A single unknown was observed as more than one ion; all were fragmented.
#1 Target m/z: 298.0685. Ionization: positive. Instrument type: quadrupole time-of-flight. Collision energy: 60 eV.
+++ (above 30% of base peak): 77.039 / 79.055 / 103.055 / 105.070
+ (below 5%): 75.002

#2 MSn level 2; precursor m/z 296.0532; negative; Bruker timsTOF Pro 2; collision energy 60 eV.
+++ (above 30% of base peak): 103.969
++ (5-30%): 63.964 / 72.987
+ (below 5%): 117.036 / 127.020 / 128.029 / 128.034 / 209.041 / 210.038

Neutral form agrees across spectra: 297.0612 from 298.0685 as [M+H]+, 297.0605 from 296.0532 as [M-H]-.
formula	C12H15N3O2S2
fragments	from the [M-H]- precursor, 63.964 O2S-
smiles	CCc1nnc(NS(=O)(=O)CCc2ccccc2)s1
